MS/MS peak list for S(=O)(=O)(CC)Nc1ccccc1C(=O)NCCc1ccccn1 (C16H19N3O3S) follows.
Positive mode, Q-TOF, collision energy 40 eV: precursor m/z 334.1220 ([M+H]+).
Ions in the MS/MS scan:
	93.058; 8
	106.066; 61
	119.037; 23
	121.077; 21
	123.093; 7
	136.064; 10
	165.996; 100
	212.038; 9
CCS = 169.5
